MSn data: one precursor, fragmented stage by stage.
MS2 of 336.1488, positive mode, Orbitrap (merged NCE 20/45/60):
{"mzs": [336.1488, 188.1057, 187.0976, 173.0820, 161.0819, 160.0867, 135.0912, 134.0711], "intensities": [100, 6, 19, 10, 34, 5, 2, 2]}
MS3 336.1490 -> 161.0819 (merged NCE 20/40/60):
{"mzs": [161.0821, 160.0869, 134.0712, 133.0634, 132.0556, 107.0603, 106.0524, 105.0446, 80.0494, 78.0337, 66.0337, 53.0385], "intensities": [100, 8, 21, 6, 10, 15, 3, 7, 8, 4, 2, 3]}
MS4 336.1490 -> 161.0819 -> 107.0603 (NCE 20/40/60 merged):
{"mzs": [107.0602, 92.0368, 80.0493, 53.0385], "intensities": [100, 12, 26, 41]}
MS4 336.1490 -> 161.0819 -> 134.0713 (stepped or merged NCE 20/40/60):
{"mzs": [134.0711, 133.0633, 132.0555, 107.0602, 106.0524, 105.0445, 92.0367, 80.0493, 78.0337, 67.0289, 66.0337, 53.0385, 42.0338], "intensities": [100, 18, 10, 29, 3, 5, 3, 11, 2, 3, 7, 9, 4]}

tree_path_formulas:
C15H22N5O2S+ -(C7H13NO2S)-> C8H9N4+ -(C2H2N2)-> C6H7N2+
C15H22N5O2S+ -(C7H13NO2S)-> C8H9N4+ -(CHN)-> C7H8N3+
- Adduct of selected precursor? [M+H]+
- Based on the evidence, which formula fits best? C15H21N5O2S
- What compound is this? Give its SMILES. Cc1cc2ncnc(N3CC(CN(C)S(=O)(=O)C4CC4)C3)c2[nH]1
